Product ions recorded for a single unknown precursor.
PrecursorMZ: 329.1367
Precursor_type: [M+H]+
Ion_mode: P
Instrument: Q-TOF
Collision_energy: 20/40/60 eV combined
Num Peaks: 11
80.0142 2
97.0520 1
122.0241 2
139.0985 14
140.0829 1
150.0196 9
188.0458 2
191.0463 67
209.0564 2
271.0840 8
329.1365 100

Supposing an [M+H]+ ion, M works out to 329.1367 - 1.0073 = 328.1294 Da.
Accurate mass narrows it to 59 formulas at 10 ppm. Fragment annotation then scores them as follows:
C13H21N4O4P -1.9 ppm, 98%
C14H21ClN4O3 -2.4 ppm, 98%
C15H16N6O3 +3.2 ppm, 100%
Note: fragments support C15H16N6O3 best. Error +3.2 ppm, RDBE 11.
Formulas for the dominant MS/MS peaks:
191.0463 C9H7N2O3+, loss of C6H10N4
139.0985 C6H11N4+, loss of C9H6N2O3
We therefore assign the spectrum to Cc1oc2ncn(C)c(=O)c2c1C(=O)Nc1nnc2n1CCCC2, a compound of formula C15H16N6O3.
